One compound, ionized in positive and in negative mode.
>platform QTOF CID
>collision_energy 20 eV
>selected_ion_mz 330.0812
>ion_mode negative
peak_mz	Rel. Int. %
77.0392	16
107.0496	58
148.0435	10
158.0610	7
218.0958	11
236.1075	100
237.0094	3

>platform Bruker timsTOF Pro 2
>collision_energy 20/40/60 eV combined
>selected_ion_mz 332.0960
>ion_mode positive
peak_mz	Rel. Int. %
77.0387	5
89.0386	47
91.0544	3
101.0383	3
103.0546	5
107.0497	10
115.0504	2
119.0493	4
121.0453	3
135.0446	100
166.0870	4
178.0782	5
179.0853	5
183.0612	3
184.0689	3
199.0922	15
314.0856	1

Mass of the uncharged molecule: 331.0885 from 330.0812 as [M-H]-, 331.0887 from 332.0960 as [M+H]+.
FORMULA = C17H17NO4S
FRAGMENTS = from the [M-H]- precursor, 236.1075 C16H14NO-; 218.0958 C16H12N-; 158.0610 C10H8NO-; 107.0496 C7H7O-; 77.0392 C6H5-
SMILES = CN(C(=O)c1cccc(CO)c1)C1CS(=O)(=O)c2ccccc21
